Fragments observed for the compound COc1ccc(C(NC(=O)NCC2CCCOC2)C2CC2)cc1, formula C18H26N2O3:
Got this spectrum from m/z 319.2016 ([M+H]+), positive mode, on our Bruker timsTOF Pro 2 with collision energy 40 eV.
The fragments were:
161.0971 100
146.0736 26
133.0658 5
131.0863 6
131.0501 5
130.0782 4
129.0708 9
128.0629 4
121.0656 16
119.0499 11
107.0499 8
105.0706 5
91.0550 18
